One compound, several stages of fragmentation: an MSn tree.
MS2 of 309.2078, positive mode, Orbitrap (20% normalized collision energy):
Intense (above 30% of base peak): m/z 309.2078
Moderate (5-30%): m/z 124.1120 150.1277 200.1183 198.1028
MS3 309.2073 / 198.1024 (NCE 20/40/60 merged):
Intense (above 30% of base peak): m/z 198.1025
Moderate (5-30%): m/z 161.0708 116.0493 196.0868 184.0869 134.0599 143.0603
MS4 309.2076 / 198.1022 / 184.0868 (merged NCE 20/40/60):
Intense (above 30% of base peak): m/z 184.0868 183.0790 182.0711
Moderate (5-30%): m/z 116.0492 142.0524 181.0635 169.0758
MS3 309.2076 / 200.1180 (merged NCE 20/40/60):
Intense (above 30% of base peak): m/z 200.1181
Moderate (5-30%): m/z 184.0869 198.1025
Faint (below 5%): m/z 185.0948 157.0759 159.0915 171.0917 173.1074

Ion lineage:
C19H25N4+, minus C7H13N gives C12H12N3+, minus CH2 gives C11H10N3+
C19H25N4+, minus C7H11N gives C12H14N3+
1. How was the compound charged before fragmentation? [M+H]+
2. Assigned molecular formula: C19H24N4
3. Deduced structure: C12CCCC1CN(C1CN(c3nc4c(cc3C#N)CCC4)C1)C2
4. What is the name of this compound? 2-(3-{octahydrocyclopenta[c]pyrrol-2-yl}azetidin-1-yl)-5H,6H,7H-cyclopenta[b]pyridine-3-carbonitrile
